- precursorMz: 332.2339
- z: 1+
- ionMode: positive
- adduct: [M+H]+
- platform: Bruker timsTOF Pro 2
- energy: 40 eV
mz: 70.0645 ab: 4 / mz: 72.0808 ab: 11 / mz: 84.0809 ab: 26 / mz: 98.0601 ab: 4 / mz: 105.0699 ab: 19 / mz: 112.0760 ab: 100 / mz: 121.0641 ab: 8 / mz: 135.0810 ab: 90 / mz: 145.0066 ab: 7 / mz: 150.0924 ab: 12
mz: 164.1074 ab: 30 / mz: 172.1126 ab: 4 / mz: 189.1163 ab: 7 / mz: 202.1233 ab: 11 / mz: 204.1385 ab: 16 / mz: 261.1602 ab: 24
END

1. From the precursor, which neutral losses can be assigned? C4H9N (pyrrolidine) to 261.1602
2. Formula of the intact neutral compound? C19H29N3O2
3. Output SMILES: COc1ccccc1C(CNC1CCC(=O)N(C)C1)N1CCCC1
